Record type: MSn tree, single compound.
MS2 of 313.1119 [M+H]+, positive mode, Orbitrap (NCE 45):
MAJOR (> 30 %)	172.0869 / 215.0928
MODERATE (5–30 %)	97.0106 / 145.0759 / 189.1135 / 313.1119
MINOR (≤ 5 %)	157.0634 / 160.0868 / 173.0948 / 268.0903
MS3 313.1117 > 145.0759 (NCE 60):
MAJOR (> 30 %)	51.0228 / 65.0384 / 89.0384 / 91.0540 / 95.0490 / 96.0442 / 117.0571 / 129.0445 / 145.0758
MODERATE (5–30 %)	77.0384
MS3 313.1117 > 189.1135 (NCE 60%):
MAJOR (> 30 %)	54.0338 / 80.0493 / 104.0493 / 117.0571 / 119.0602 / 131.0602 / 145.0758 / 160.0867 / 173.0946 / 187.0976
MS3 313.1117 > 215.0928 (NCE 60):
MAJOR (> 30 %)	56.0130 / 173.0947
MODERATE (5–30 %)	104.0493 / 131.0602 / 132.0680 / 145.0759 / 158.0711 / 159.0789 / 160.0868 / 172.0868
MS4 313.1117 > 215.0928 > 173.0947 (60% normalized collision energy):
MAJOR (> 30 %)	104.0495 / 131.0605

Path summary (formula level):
C16H17N4OS+ -(C6H4OS)-> C10H13N4+
C16H17N4OS+ -(C5H6S)-> C11H11N4O+ -(CNO)-> C10H11N3+
{"formula": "C16H16N4OS", "smiles": "Cn1cc(-c2cncc(CNC(=O)Cc3ccsc3)c2)cn1"}
